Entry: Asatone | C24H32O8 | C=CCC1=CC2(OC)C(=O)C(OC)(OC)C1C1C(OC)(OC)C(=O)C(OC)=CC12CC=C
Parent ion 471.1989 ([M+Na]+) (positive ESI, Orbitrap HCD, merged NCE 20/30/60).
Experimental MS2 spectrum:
176.0442 54
215.0678 19
216.0757 41
217.0835 35
247.0940 100
408.1552 4
471.1992 12
